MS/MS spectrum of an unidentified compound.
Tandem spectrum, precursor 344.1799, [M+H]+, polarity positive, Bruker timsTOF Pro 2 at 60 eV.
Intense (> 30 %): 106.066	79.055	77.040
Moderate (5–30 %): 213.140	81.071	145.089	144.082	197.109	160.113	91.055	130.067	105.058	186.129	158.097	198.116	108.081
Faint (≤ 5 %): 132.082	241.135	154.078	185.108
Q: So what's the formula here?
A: C19H25N3OS
Q: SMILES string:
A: C1CC(C#N)CC(Nc2cc(C(=O)N3CCSCC3)ccc2C)C1
